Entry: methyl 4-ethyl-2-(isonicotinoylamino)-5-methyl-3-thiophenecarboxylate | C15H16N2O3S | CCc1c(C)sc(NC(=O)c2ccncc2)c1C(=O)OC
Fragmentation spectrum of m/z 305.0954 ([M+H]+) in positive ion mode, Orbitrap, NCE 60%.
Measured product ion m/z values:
{273.069, 100}, {258.046, 23}, {245.075, 12}, {244.043, 6}, {230.051, 42},
{229.043, 16}, {217.080, 7}, {194.027, 13}, {107.036, 12}, {106.029, 9},
{80.049, 20}, {79.041, 64}
